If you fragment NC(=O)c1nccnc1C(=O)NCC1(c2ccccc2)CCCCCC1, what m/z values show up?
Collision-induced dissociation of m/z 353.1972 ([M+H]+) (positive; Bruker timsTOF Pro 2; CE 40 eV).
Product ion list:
strong (>30%): 91.055 [C7H7+] 150.030 [C6H4N3O2+] 105.070 [C8H9+]
medium (5-30%): 83.086 [C6H11+] 95.086 [C7H11+] 79.030 [C4H3N2+] 131.086 [C10H11+] 109.102 [C8H13+]
weak (<5%): 122.035 [C5H4N3O+] 117.070 [C9H9+]
Ion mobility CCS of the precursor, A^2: 185.6
